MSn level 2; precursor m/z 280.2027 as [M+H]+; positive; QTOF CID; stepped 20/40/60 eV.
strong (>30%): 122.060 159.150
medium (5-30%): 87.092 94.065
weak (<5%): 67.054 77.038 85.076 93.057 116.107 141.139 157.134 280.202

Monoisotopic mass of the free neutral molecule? 279.1947. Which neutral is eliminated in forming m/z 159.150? C7H7NO. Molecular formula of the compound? C15H25N3O2. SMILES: C1CN(C(CC)CO)CCN1C(=O)c1[nH]c(C)cc1C.
